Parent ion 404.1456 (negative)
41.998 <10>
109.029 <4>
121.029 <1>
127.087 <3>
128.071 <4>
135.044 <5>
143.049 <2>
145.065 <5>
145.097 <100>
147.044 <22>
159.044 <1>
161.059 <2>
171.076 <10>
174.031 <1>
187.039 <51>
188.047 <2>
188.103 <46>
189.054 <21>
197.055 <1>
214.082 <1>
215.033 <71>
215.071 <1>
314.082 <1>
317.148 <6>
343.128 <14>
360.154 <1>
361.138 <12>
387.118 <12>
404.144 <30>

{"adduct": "[M-H]-", "formula": "C19H23N3O7", "fragments": "387.118 C19H19N2O7-, 361.138 C18H21N2O6-, 343.128 C18H19N2O5-, 188.103 C7H14N3O3-, 145.097 C6H13N2O2-", "smiles": "c1(O)ccc2c(C)c(CC(=O)NC(CCCCNC(N)=O)C(=O)O)c(=O)oc2c1", "name": "EiM07-28582", "instrument": "Orbitrap ID-X", "collision_energy": "stepped or merged NCE 20/30/60"}
